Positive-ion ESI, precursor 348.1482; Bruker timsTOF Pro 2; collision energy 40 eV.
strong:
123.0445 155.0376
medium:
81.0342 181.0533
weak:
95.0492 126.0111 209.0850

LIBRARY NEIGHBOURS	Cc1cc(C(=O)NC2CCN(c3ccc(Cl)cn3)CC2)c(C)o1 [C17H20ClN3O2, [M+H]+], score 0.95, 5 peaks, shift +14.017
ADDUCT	[M+H]+
CANDIDATE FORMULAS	C18H22ClN3O2 (+2.5 ppm), C13H22ClF4N3O (+6.3 ppm), C11H18F5N5O2 (+8.2 ppm); 65 CHNOPSFCl formulas within 10 ppm
FORMULA	C18H22ClN3O2
FRAGMENTS	209.0850 C11H14ClN2+, 181.0533 C9H10ClN2+, 155.0376 C7H8ClN2+, 123.0445 C7H7O2+, 81.0342 C5H5O+
SMILES	C1CC(NC(=O)c2cc(C)oc2C)CCN1c1nc(C)ccc1Cl
